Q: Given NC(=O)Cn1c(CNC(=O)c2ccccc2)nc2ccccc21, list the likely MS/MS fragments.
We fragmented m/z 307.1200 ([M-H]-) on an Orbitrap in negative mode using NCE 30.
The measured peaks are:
41.9980(1000)|131.0608(82)|262.0975(35)|264.1132(752)|289.1087(80)|307.1192(99)
